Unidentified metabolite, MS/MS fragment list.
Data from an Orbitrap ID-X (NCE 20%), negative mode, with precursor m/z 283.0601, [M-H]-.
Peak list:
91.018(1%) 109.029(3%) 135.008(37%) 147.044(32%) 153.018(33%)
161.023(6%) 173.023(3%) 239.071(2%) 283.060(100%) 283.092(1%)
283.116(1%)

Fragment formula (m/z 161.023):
C9H5O3-
Empirical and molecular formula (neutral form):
C16H12O5
Groups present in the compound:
ketone; phenol; benzene ring
Can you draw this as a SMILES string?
O=C1C(=Cc2ccc(O)c(O)c2)COc2cc(O)ccc21
Exam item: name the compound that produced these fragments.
Sappanone a
Natural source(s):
Biancaea sappan, Biancaea decapetala
